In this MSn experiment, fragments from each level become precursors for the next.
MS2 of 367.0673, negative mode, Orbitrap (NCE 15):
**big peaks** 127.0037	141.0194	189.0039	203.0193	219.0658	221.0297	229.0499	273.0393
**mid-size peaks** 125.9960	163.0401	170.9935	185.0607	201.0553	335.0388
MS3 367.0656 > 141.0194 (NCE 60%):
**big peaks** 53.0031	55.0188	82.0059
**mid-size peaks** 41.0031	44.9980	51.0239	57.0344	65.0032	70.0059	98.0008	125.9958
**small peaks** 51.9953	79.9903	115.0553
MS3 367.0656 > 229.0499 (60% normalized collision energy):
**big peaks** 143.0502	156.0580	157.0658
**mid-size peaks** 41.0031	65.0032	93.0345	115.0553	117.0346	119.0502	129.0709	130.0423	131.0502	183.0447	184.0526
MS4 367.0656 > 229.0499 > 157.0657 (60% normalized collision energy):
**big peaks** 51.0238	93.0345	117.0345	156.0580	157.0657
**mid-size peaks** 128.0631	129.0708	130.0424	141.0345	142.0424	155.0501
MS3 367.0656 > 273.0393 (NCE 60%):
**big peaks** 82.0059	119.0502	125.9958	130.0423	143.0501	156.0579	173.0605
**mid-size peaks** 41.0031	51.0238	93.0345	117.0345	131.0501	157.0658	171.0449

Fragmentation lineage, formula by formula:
C16H15O10- -(C10H10O6)-> C6H5O4-
C16H15O10- -(C3H6O6)-> C13H9O4-
C16H15O10- -(C2H6O4)-> C14H9O6-
1. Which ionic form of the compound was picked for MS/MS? [M-H]-
2. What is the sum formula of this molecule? C16H16O10
3. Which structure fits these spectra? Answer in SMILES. COC(=O)C(O)(CC(=O)O)C(OC(=O)C=Cc1ccc(O)cc1)C(=O)O
4. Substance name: 3-hydroxy-2-[(E)-3-(4-hydroxyphenyl)prop-2-enoyl]oxy-3-methoxycarbonylpentanedioic acid
